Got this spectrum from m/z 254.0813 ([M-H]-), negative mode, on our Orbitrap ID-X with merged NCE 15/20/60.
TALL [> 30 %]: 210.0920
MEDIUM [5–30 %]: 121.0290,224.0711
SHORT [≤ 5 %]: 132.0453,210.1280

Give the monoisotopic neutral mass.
255.0895
What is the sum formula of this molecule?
C15H13NO3
Which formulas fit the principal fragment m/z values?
210.0920 C14H12NO-
In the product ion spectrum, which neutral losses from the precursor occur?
CO2 (carbon dioxide) to 210.0920
Connectivity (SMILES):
O=C(NC(C(=O)O)c1ccccc1)c1ccccc1
